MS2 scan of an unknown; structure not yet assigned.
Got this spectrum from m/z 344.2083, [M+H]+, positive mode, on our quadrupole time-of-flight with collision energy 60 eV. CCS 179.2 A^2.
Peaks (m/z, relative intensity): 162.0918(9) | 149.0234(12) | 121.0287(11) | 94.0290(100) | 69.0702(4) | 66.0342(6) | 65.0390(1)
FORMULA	C18H25N5O2
GROUPS	amide, alcohol, piperidine
SMILES	O=C(c1cccn1C1CCCC1)N1CCCC(O)(Cn2ccnn2)C1
